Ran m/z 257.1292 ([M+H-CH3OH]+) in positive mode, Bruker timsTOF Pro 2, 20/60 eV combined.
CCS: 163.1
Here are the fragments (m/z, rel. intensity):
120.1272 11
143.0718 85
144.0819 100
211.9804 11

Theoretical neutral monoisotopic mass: 288.1474. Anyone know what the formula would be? C16H20N2O3. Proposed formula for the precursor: C15H17N2O2+. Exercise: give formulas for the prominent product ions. 144.0819 C10H10N+, 143.0718 C10H9N+. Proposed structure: COC(=O)C(C)(C)NC(=O)Cn1cc(C)c2ccccc21. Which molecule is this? methyl 2-methyl-2-[2-(3-methyl-1H-indol-1-yl)acetamido]propanoate.
